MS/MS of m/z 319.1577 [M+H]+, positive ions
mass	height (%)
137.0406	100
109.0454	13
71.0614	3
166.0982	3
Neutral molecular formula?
C16H19FN4O2
What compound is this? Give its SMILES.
Cc1ccc(F)c(C(=O)N2CCCC2c2nc(N(C)C)no2)c1
Which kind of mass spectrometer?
Bruker timsTOF Pro 2
Collision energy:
40 eV
